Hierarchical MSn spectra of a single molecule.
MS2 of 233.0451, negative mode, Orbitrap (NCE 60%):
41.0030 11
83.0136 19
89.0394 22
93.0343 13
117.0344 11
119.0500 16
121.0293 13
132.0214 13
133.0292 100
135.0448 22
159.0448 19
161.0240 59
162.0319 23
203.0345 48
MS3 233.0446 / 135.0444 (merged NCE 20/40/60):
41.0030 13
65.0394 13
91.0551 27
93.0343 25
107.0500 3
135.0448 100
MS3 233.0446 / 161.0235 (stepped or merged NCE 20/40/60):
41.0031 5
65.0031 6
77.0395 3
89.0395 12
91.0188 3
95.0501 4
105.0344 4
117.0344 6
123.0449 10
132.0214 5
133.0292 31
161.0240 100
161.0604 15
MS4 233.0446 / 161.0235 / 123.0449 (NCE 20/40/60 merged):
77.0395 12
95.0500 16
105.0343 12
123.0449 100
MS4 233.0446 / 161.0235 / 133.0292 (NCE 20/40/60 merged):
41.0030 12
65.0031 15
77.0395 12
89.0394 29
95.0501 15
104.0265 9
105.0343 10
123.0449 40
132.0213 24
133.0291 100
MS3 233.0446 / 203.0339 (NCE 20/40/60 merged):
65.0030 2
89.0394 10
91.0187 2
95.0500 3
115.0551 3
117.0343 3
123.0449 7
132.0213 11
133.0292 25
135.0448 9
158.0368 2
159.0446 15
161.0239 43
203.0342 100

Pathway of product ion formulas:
C12H9O5-, minus C4H2O3 gives C8H7O2-
C12H9O5-, minus C3H4O2 gives C9H5O3-, minus CO gives C8H5O2-
C12H9O5-, minus CH2O gives C11H7O4-
1. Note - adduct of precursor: [M-H]-
2. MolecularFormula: C12H10O5
3. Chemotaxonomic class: Coumarins and derivatives / Hydroxycoumarins
4. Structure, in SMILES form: CC(=O)c1cc2c(CO)cc(O)cc2oc1=O
5. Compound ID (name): Armillarisin A
